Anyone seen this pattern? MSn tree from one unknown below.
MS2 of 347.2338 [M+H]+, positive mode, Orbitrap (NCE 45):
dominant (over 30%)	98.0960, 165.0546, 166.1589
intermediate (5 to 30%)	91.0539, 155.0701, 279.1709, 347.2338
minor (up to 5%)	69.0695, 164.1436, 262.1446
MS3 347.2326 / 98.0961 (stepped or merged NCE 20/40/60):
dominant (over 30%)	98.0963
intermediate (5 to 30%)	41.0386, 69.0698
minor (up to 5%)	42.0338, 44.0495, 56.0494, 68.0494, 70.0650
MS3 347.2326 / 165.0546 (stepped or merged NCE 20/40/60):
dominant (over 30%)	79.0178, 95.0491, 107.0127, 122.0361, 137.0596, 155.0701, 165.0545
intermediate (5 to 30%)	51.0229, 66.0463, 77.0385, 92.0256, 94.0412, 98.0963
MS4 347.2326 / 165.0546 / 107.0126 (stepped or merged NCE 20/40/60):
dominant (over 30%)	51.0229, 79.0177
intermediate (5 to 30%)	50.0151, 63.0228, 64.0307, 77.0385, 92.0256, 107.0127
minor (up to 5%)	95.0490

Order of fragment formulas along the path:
C20H31N2O3+, minus C14H19NO3 gives C6H12N+
C20H31N2O3+, minus C11H22N2 gives C9H9O3+, minus C3H6O gives C6H3O2+
FORMULA	C20H30N2O3
SMILES	COc1cc(OC)cc(C(=O)NCC2CCN(C3CCCC3)CC2)c1
